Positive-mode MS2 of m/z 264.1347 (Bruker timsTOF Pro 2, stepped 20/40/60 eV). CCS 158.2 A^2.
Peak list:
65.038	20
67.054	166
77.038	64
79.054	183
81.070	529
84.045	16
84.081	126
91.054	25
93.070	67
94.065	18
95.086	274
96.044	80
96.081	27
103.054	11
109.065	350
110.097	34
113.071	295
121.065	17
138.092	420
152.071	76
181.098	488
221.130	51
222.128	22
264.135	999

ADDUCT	[M+H]+
NEUTRAL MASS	263.1270
PRECURSOR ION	C13H18N3O3+
FRAGMENTS	181.098 C9H13N2O2+, 138.092 C8H12NO+, 113.071 C5H9N2O+, 109.065 C7H9O+, 95.086 C7H11+, 81.070 C6H9+, 79.054 C6H7+, 67.054 C5H7+
FORMULA	C13H17N3O3
RDBE	7
GROUPS	imide, urea
SMILES	Cc1cc(CN2C(=O)CC3(CCCC3)NC2=O)no1
